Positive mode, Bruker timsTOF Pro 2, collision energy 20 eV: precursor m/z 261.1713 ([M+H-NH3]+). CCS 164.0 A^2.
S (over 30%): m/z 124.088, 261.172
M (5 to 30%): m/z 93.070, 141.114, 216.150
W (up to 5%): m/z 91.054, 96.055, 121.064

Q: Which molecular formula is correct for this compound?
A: C14H23N5O
Q: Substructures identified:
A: amide, primary amine
Q: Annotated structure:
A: c1(CNC(=O)C2CC3CC(N)C3C2)nn(CC)nc1C
Q: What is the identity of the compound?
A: rac-(1R,5R,6S)-6-amino-N-[(2-ethyl-5-methyl-2H-1,2,3-triazol-4-yl)methyl]bicyclo[3.2.0]heptane-3-carboxamide
